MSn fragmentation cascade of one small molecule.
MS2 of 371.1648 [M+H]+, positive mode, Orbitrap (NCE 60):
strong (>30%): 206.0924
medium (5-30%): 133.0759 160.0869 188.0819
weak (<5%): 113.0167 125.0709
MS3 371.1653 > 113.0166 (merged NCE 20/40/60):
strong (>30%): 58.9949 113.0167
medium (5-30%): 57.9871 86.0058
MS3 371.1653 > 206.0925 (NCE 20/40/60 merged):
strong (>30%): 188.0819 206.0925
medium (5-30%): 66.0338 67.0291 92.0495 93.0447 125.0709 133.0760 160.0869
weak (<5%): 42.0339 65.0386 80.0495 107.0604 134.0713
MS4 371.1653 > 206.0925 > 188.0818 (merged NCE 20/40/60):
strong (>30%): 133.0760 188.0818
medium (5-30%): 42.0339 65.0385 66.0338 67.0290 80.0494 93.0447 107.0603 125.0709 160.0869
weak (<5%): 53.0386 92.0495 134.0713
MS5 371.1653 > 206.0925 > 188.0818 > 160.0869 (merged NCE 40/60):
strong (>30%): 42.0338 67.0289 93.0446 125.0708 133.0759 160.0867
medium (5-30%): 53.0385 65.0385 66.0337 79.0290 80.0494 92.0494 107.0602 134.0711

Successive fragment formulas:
C18H23N6OS+ -(C14H18N4O)-> C4H5N2S+
formula: C18H22N6OS
smiles: Cc1cc(C)n2nc(C)c(C(=O)NC3CCN(c4nccs4)CC3)c2n1
